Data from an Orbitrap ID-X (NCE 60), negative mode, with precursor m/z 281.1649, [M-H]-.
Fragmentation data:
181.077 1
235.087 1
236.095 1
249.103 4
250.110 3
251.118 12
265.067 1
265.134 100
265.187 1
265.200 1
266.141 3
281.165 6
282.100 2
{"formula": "C18H22N2O", "groups": "phenol, nitrile, benzene ring", "name": "Malonoben", "smiles": "CC(C)(C)c1cc(C=C(C#N)C#N)cc(C(C)(C)C)c1O"}
